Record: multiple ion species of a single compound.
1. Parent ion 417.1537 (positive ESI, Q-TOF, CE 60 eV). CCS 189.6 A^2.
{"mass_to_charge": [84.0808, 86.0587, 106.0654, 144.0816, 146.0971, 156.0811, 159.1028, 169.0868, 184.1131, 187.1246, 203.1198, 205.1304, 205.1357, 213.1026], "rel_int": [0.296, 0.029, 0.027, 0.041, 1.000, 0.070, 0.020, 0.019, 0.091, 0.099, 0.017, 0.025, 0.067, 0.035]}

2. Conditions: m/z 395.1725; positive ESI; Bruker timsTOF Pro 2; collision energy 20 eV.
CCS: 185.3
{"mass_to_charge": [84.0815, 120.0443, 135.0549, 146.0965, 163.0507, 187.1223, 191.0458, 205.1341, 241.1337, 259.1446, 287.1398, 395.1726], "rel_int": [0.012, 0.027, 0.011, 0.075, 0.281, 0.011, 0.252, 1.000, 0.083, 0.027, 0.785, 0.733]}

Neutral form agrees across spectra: 394.1645 from 417.1537 as [M+Na]+, 394.1652 from 395.1725 as [M+H]+.
Question: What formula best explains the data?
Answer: C21H22N4O4
Question: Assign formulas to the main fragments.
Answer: from the [M+Na]+ precursor, 205.1357 C12H17N2O+, 187.1246 C12H15N2+, 156.0811 C11H10N+, 146.0971 C10H12N+, 84.0808 C5H10N+
Question: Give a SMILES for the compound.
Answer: CN(C(=O)CCc1nc(-c2ccco2)no1)C1CCCN(c2ccccc2)C1=O
